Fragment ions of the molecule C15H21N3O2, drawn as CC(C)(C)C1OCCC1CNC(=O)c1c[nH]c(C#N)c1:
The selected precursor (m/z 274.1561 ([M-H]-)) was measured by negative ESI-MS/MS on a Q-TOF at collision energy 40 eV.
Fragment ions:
strong (>30%): 91.0306 [C5H3N2-]
medium (5-30%): 90.0231 [C5H2N2-] 118.0172 [C6H2N2O-] 160.0514 [C8H6N3O-] 274.1574 [C15H20N3O2-]
CCS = 174.2
